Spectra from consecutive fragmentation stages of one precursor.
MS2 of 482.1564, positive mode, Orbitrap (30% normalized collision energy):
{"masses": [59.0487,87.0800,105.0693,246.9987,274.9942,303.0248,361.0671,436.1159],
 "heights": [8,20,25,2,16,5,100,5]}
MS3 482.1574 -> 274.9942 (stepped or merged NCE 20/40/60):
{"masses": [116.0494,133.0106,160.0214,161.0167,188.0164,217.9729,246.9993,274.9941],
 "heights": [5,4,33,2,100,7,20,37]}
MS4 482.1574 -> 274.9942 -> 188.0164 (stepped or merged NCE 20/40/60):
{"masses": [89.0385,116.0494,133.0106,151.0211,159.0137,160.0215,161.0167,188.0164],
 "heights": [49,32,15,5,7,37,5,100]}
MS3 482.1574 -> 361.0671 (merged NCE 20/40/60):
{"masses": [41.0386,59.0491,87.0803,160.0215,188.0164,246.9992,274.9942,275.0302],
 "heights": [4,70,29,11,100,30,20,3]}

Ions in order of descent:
C25H28N3O3S2+ -(C13H21NO)-> C12H7N2O2S2+
C25H28N3O3S2+ -(C8H11N)-> C17H17N2O3S2+
1. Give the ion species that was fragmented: [M+H]+
2. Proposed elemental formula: C25H27N3O3S2
3. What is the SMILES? N(Cc1ccc(C)cc1)C(=O)CSc1nc2c(sc3ccccc32)c(=O)n1CCCOCC
